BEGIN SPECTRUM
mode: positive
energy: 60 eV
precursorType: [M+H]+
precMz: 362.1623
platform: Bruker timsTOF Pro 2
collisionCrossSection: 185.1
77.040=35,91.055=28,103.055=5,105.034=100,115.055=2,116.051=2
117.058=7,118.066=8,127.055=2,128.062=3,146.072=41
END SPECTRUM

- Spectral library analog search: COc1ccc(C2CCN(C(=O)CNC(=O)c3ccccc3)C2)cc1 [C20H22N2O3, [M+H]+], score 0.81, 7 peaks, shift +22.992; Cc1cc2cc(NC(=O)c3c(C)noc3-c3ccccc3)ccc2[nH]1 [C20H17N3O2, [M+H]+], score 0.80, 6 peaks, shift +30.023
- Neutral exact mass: 361.1539
- Which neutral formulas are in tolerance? C20H19N5O2 (+3.2 ppm), C16H24FNO7 (+3.7 ppm), C12H29ClN3O5P (+4.7 ppm), C11H29Cl2N7S (-8.9 ppm); 66 CHNOPSFCl formulas within 10 ppm
- What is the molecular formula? C20H19N5O2
- Characteristic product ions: 105.034 = benzoyl, 77.040 = phenyl
- Which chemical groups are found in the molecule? amide, benzene ring
- SMILES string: C1(n2cc(-c3ccccc3)nn2)CN(C(=O)CNC(=O)c2ccccc2)C1
